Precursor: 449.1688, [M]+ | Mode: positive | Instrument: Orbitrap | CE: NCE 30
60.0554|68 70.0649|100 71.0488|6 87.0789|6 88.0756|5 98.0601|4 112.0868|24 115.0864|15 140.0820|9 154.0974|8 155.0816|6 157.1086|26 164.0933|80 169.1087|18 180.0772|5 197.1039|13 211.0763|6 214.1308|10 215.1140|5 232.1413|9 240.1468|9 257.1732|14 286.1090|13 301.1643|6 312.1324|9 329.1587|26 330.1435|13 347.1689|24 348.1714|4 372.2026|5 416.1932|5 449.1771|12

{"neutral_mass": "449.1693", "candidate_formulas": "C15H27N7O7S (+0.2 ppm), C15H25ClFN9O4 (-1.9 ppm), C17H29Cl2N7O3 (-3.4 ppm); 95 CHNOPSFCl formulas within 5 ppm", "formula": "C15H27N7O7S", "fragments": "257.1732 C10H21N6O2+, 169.1087 C7H13N4O+, 164.0933 C7H10N5+, 157.1086 C6H13N4O+, 115.0864 C5H11N2O+, 112.0868 C5H10N3+, 70.0649 C4H8N+, 60.0554 CH6N3+"}
